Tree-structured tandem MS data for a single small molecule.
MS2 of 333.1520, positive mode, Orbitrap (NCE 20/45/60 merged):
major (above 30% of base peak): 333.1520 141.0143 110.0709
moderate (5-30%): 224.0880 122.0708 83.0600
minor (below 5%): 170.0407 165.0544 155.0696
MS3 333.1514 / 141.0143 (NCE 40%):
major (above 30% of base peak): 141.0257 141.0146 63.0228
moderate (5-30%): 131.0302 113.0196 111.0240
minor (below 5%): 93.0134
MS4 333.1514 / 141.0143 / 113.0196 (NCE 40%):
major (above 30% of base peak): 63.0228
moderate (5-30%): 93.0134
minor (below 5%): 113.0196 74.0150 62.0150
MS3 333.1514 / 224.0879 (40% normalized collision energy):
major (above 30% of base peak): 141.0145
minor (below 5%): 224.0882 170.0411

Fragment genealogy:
C17H19F2N4O+, minus C10H16N4 gives C7H3F2O+, minus CO gives C6H3F2+
C17H19F2N4O+, minus C5H7N3 gives C12H12F2NO+
- Which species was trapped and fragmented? [M+H]+
- What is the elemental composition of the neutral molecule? C17H18F2N4O
- Resolved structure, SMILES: Cc1cc(NC2CCN(C(=O)c3c(F)cccc3F)CC2)ncn1
